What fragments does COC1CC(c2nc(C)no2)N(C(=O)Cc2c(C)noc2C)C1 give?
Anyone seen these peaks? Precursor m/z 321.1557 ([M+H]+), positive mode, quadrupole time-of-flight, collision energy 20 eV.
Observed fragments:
MZ: 68.050, 100.076, 110.061, 184.109, 237.124, 321.156
intensity: 8.0, 100.0, 13.6, 21.6, 19.5, 49.8
assignment: C4H6N+, C5H10NO+, C6H8NO+, C8H14N3O2+, C12H17N2O3+, C15H21N4O4+
